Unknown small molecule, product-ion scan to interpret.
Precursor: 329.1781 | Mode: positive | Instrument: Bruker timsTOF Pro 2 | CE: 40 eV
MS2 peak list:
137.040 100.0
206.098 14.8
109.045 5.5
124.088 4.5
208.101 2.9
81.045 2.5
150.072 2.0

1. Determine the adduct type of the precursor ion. [M+H]+
2. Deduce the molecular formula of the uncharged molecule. C18H21FN4O
3. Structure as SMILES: C1CC(N(C)Cc2ncccn2)CN1C(=O)c1ccc(C)cc1F
